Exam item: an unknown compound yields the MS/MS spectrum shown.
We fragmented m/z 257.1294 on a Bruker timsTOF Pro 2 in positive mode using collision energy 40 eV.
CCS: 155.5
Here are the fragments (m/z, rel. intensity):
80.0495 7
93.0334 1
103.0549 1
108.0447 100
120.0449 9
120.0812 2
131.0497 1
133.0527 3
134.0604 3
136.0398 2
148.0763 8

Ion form [M+H]+; neutral M computed as 257.1294 - 1.0073 = 256.1221.
Note: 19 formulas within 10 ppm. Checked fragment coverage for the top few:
C12H17FN2O3 -0.8 ppm, 99%
C15H16N2O2 +3.7 ppm, 100%
C12H20N2O2S -9.5 ppm, 99%
Parsimony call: C15H16N2O2 (+3.7 ppm, RDBE 9) beats C12H17FN2O3, which covers the fragments equally but needs more heteroatom kinds.
How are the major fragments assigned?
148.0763 C9H10NO+, loss of C6H7NO
120.0449 C7H6NO+, loss of C8H11NO
108.0447 C6H6NO+, loss of C9H11NO
80.0495 C5H6N+, loss of C10H11NO2
Portions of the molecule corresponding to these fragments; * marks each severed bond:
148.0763 *N1CC(C)Oc2ccccc21
108.0447 *C(=O)c1ccn(C)c1
80.0495 *c1ccn(C)c1
Taken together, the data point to 2-methyl-4-(1-methyl-1H-pyrrole-3-carbonyl)-3,4-dihydro-2H-1,4-benzoxazine (C15H16N2O2; CC1CN(C(=O)c2ccn(C)c2)c2ccccc2O1).
